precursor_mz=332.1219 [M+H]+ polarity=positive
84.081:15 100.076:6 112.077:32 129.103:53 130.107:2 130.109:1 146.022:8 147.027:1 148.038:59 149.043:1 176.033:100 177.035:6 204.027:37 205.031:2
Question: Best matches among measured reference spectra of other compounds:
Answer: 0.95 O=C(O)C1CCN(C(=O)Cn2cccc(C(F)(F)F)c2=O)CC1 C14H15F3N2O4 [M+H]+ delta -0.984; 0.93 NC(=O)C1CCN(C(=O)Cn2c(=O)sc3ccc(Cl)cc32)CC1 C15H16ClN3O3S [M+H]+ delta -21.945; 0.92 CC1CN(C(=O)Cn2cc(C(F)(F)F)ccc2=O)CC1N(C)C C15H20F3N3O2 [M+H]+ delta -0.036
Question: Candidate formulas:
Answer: C9H22FN5O3S2 (-0.6 ppm), C14H16F3N3O3 (+0.7 ppm), C11H17F4N3O4 (-2.7 ppm), C10H23FN3O4PS (+4.6 ppm), C14H19F2N3O2S (-6.0 ppm); 57 CHNOPSFCl formulas within 10 ppm
Question: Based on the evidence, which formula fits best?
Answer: C14H16F3N3O3
Question: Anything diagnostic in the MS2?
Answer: 84.081 = tetrahydropyridinium (piperidine type)
Question: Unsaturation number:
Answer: 7
Question: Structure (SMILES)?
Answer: NC(=O)C1CCCN(C(=O)Cn2cc(C(F)(F)F)ccc2=O)C1
Question: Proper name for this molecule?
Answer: 1-{2-[2-oxo-5-(trifluoromethyl)-1,2-dihydropyridin-1-yl]acetyl}piperidine-3-carboxamide
Question: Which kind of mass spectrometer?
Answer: Bruker timsTOF Pro 2
Question: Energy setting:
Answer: 40 eV
Question: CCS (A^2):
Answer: 165.4
